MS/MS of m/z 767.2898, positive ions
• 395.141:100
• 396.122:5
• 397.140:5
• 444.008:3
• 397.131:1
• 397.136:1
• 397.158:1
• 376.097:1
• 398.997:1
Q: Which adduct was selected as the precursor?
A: [2M+Na]+
Q: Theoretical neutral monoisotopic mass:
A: 372.1508
Q: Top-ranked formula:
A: C20H24N2O3S
Q: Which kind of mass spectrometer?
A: Bruker timsTOF Pro 2
Q: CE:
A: 60 eV
Q: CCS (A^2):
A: 255.4
